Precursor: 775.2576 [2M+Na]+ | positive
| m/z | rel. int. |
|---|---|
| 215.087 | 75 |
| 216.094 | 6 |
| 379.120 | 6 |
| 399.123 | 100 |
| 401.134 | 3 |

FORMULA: C21H17FN4O2
SMILES: COc1ccc(C(NC(=O)c2cn3cccnc3n2)c2ccc(F)cc2)cc1
INSTRUMENT: Bruker timsTOF Pro 2
COLLISION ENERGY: 60 eV
CCS: 282.7
